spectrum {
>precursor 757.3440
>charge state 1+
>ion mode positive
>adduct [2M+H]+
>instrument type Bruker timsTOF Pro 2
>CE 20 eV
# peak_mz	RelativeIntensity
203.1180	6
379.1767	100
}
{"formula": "C21H22N4O3", "fragments": "379.1767 C21H23N4O3+, 203.1180 C12H15N2O+", "smiles": "COc1ccc(-c2nc(CN3CCc4c(cccc4NC(C)=O)C3)no2)cc1"}
